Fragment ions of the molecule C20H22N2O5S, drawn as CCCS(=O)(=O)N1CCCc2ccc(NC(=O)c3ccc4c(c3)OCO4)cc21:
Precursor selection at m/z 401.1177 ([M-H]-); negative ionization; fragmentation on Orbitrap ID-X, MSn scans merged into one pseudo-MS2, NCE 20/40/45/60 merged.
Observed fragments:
m/z 41.998: 0.062 (CNO-)
m/z 65.003: 0.056
m/z 91.019: 0.333 (C6H3O-)
m/z 93.035: 0.258 (C6H5O-)
m/z 121.030: 0.130 (C7H5O2-)
m/z 171.056: 0.148 (C10H7N2O-)
m/z 263.082: 0.059 (C16H11N2O2-)
m/z 265.098: 0.089 (C16H13N2O2-)
m/z 279.077: 0.052 (C16H11N2O3-)
m/z 293.093: 1.000 (C17H13N2O3-)
m/z 294.101: 0.454 (C17H14N2O3-)
m/z 401.117: 0.498 (C20H21N2O5S-)
